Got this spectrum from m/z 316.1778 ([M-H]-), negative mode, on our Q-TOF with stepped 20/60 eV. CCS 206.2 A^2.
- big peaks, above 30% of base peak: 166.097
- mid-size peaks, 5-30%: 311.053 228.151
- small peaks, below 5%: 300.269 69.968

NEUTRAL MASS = 317.1852
FORMULA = C16H23N5O2
FRAGMENTS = 166.097 C8H12N3O-
SMILES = O=C(c1ccc(CNc2nnc(CC3CCCC3)o2)[nH]1)N(C)C
